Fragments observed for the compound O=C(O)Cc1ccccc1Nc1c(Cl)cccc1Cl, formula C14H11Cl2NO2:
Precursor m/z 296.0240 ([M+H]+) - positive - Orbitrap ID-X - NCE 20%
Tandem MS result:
# INTENSE [> 30 %]
215.0500 / 250.0190
# MODERATE [5–30 %]
214.0424
# FAINT [≤ 5 %]
278.0146
